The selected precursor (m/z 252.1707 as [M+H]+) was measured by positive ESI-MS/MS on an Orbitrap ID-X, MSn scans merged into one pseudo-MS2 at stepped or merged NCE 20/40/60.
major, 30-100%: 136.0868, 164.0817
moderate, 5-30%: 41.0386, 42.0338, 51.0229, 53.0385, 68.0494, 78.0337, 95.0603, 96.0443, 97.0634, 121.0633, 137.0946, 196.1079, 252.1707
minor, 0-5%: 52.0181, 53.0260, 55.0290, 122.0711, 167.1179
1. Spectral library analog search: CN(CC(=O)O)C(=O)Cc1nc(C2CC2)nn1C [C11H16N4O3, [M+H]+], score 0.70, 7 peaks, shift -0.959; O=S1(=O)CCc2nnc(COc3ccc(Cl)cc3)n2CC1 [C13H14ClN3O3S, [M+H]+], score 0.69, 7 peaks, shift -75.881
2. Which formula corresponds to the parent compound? C13H21N3O2
3. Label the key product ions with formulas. 196.1079 C9H14N3O2+, 164.0817 C8H10N3O+, 136.0868 C7H10N3+, 121.0633 C6H7N3+, 51.0229 C4H3+
4. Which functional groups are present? ester; methoxy
5. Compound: methyl 3-(2,2-dimethylpropyl)-5H,6H,7H,8H-[1,2,4]triazolo[4,3-a]pyridine-6-carboxylate
6. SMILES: CC(C)(C)Cc1nnc2n1CC(C(=O)OC)CC2
